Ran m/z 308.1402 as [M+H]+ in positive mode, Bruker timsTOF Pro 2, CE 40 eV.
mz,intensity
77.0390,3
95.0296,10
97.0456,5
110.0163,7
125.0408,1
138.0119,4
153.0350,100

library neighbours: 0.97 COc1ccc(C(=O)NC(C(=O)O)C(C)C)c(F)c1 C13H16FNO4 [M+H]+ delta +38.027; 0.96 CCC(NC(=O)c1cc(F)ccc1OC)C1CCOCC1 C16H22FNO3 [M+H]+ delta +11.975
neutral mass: 307.1332
candidate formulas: C15H18FN3O3 (-1.0 ppm), C16H22NO3P (-2.6 ppm), C12H19F2N3O4 (-4.7 ppm); 31 CHNOPSFCl formulas within 10 ppm
formula: C15H18FN3O3
fragments: 153.0350 C8H6FO2+, 97.0456 C6H6F+, 95.0296 C6H4F+
diagnostic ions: 77.0390 = phenyl
smiles: COc1ccc(F)cc1C(=O)N1CCC2C(C1)NC(=O)N2C
name: (3aR,7aS)-5-(5-fluoro-2-methoxybenzoyl)-1-methyl-octahydro-1H-imidazo[4,5-c]pyridin-2-one
